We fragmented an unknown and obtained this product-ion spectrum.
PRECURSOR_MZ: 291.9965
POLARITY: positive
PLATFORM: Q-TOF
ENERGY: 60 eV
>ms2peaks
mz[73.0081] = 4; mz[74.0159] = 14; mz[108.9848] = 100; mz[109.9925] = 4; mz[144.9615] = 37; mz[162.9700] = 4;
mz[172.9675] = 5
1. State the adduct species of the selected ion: [M+H-H2O]+
2. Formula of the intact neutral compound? C11H13Cl2NO3S
3. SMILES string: CC1(O)CC(NS(=O)(=O)c2cc(Cl)cc(Cl)c2)C1
